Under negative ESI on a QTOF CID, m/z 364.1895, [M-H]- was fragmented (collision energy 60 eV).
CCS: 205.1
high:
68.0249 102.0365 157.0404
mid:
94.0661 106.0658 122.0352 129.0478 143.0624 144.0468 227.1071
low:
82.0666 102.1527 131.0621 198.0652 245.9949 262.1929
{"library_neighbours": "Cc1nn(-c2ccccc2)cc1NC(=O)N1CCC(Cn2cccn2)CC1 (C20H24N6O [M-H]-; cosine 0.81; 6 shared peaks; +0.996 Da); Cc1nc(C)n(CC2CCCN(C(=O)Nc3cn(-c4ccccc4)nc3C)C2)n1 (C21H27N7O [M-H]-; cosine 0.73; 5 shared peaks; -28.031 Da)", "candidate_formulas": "C19H23N7O (+1.0 ppm), C18H27F4NO2 (-2.8 ppm), C21H32ClNS (+6.5 ppm); 44 CHNOPSFCl formulas within 10 ppm", "formula": "C19H23N7O", "fragments": "143.0624 C9H7N2-; 122.0352 C5H4N3O-; 106.0658 C7H8N-; 94.0661 C6H8N-; 68.0249 C2H2N3-", "groups": "urea; benzene ring; piperidine; pyrazole", "smiles": "Cc1nn(-c2ccccc2)cc1NC(=O)N1CCCC(Cn2ccnn2)C1"}
